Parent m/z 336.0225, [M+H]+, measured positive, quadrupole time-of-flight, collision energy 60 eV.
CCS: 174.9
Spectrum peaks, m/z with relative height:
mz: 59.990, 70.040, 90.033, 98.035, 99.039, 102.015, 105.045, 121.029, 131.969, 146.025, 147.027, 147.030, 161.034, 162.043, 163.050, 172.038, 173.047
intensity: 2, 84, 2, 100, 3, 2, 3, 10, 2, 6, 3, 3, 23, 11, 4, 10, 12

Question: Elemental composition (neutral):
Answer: C12H9N5O3S2
Question: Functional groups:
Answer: aniline nitrogen; thioether; benzene ring
Question: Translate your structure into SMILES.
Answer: Nc1nnc(SCc2nc(-c3ccc4c(c3)OCO4)no2)s1
Question: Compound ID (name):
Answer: 5-({[3-(1,3-dioxaindan-5-yl)-1,2,4-oxadiazol-5-yl]methyl}sulfanyl)-1,3,4-thiadiazol-2-amine
